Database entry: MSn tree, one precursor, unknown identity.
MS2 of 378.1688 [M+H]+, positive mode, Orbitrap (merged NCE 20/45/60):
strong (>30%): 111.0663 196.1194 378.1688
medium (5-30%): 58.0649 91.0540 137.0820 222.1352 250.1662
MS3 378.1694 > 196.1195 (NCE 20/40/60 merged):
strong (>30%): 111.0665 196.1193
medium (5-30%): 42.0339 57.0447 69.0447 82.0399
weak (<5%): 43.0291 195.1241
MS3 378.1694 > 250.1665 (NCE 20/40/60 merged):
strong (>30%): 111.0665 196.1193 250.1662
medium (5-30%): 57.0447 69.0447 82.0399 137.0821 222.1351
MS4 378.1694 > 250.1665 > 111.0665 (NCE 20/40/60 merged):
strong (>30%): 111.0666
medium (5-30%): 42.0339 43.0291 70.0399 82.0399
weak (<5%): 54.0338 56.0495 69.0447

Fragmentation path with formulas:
C18H25ClN5O2+ -(C10H11ClO)-> C8H14N5O+
C18H25ClN5O2+ -(C6H5ClO)-> C12H20N5O+ -(C8H13NO)-> C4H7N4+
- State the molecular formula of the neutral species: C18H24ClN5O2
- Putative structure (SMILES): CC(C)NC(=O)c1nnc(N2CCC(Oc3ccccc3Cl)CC2)n1C
